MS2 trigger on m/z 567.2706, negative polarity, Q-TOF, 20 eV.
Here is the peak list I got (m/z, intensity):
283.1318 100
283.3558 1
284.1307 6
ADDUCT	[2M-H]-
FORMULA	C14H16N6O
PRECURSOR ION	C28H31N12O2-
